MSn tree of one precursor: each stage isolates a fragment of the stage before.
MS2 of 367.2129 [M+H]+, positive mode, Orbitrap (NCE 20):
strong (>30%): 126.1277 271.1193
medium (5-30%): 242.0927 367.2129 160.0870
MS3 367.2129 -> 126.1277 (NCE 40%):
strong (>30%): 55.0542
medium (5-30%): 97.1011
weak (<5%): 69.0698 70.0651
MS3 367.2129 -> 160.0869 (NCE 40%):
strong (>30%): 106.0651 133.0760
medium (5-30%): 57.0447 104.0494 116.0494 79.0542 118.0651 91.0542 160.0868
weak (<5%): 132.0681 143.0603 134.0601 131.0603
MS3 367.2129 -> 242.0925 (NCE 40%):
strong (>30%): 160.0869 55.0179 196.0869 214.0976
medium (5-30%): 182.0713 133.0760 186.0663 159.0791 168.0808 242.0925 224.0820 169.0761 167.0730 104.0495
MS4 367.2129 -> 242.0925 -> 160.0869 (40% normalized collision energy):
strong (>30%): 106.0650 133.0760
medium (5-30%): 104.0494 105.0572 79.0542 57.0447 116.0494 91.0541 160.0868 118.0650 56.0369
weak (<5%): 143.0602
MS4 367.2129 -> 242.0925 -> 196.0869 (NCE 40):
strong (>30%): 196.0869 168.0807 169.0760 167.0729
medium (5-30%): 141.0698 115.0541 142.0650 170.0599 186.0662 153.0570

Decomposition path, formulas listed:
C21H27N4O2+ -(C13H11N3O2)-> C8H16N+
C21H27N4O2+ -(C12H17NO2)-> C9H10N3+
C21H27N4O2+ -(C8H15N)-> C13H12N3O2+ -(C4H2O2)-> C9H10N3+
C21H27N4O2+ -(C8H15N)-> C13H12N3O2+ -(CH2O2)-> C12H10N3+
1. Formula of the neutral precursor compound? C21H26N4O2
2. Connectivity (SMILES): CC1CCC(N2CC(C(=O)Nc3cn[nH]c3-c3ccccc3)CC2=O)CC1
